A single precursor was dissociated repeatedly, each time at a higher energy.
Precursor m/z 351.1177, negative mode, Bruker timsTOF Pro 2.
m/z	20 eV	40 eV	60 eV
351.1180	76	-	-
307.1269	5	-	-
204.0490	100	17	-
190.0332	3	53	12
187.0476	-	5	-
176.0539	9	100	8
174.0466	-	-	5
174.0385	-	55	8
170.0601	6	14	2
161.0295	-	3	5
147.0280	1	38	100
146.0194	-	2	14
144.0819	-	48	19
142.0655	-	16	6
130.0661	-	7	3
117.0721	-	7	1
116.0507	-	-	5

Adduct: [M-H]-
Formula: C20H20N2O2S
Smiles: Cc1ccc(-c2csc(=O)n2CC(=O)Nc2ccc(C)cc2C)cc1
